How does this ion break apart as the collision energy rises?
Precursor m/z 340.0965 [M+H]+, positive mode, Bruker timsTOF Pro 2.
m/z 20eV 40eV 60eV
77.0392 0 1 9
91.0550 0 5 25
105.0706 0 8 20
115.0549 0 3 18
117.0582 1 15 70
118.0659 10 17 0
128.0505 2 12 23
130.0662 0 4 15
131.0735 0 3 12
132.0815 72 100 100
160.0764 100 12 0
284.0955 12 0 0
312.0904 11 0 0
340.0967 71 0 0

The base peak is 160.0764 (C10H10NO+) when the collision energy is low and 132.0815 (C9H10N+) when it is high.
{"fragments": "160.0764 C10H10NO+, 132.0815 C9H10N+, 131.0735 C9H9N+, 130.0662 C9H8N+, 128.0505 C9H6N+, 118.0659 C8H8N+, 117.0582 C8H7N+, 105.0706 C8H9+", "formula": "C17H14ClN5O", "smiles": "O=C(Cn1nnc(-c2cccc(Cl)c2)n1)N1CCc2ccccc21"}
